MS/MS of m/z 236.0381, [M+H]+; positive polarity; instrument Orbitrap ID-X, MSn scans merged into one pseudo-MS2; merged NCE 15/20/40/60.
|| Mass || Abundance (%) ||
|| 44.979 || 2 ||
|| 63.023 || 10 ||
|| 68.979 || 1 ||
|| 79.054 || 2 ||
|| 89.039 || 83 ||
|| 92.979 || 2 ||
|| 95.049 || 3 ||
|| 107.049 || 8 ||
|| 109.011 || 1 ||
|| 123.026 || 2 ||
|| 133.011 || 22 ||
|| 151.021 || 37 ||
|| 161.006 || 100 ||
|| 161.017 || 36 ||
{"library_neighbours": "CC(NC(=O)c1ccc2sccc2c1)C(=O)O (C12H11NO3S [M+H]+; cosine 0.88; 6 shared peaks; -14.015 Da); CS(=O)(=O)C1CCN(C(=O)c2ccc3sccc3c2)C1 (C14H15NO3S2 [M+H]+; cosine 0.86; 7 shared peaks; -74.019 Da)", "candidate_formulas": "C9H3F2N5O (+1.1 ppm), C11H7ClFN3 (-1.8 ppm), C11H9NO3S (+2.2 ppm), C9H11F2NS2 (+3.1 ppm); 8 CHNOPSFCl formulas within 5 ppm", "formula": "C11H9NO3S", "fragments": "161.006 C9H5OS+; 133.011 C8H5S+", "smiles": "s1ccc2cc(C(=O)NCC(=O)O)ccc12"}
